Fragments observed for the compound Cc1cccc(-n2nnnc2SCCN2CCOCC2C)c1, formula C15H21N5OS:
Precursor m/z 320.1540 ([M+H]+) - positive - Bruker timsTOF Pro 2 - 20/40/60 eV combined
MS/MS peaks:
(320.1545,6)
(163.0329,2)
(162.0761,2)
(160.0796,45)
(128.1073,13)
(114.0917,100)
(100.0760,11)
CCS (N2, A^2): 175.5
